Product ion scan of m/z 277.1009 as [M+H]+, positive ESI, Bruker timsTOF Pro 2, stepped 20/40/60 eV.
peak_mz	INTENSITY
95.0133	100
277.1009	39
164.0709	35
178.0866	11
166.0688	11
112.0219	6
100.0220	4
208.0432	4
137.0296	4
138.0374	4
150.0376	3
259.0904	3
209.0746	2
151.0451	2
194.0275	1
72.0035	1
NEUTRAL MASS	276.0932
PRECURSOR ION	C14H17N2O2S+
FRAGMENTS	178.0866 C10H12NO2+, 164.0709 C9H10NO2+, 95.0133 C5H3O2+
FORMULA	C14H16N2O2S
RDBE	8
GROUPS	amide; piperidine; furan; thiazole
SMILES	Cc1csc(C2CCCCN2C(=O)c2ccco2)n1
